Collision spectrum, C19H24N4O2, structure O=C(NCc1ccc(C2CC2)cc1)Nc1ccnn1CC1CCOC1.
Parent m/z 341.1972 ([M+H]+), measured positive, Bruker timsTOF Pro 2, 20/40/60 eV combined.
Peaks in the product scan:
84.056 10 C3H6N3+
91.054 17 C7H7+
96.056 28 C4H6N3+
110.035 6 C4H4N3O+
115.055 5 C9H7+
116.062 9 C9H8+
122.035 6 C5H4N3O+
129.070 4 C10H9+
131.086 73 C10H11+
168.114 88 C8H14N3O+
194.093 100 C9H12N3O2+
341.197 84 C19H25N4O2+
CCS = 184.4
